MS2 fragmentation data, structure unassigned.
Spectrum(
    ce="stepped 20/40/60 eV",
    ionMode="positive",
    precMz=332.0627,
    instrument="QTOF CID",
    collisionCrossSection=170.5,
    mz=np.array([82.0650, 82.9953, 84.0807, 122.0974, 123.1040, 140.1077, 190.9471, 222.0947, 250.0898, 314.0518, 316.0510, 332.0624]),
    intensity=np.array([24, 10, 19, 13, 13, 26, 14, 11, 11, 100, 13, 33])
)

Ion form [M+H]+; neutral M computed as 332.0627 - 1.0073 = 331.0554.
Filtering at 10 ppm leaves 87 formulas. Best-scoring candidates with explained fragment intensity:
C12H15FN3O3PS -0.5 ppm, 95%
C13H15ClFN3O2S -1.0 ppm, 95%
C13H17NO5S2 +1.8 ppm, 95%
C15H19Cl2NOS -3.1 ppm, 95%
C8H18ClN5O3S2 +4.4 ppm, 95%
Tie-break: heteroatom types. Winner C13H17NO5S2 (+1.8 ppm, RDBE 6); runner-up C15H19Cl2NOS needs more element kinds.
Key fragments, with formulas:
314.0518 C13H16NO4S2+, loss of water (H2O)
190.9471 C5H3O4S2+, loss of C8H15NO
140.1077 C8H14NO+, loss of C5H4O4S2
123.1040 C8H13N+, loss of C5H5O5S2
122.0974 C8H12N+, loss of C5H6O5S2
84.0807 C5H10N+, loss of C8H8O5S2; tetrahydropyridinium (piperidine type)
82.9953 C4H3S+, loss of C9H15NO5S
82.0650 C5H8N+, loss of C8H10O5S2
Correct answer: OC1(C2CCN(S(=O)(=O)c3csc(C(=O)O)c3)CC2)CC1 with formula C13H17NO5S2
